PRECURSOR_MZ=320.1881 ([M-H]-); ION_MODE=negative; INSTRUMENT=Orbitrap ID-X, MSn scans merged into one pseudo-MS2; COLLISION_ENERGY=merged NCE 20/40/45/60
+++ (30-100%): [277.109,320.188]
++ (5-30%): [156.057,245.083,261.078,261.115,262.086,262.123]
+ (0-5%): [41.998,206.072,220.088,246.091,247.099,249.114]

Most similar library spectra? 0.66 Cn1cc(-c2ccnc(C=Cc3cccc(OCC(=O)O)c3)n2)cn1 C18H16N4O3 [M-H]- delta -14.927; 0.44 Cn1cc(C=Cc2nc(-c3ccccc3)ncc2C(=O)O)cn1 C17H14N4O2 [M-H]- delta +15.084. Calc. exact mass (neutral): 321.1953. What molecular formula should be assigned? C19H23N5. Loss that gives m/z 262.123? C3H8N. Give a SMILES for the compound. CC(C)c1cc(NCCN(C)C)n2c(nc3ccccc32)c1C#N.
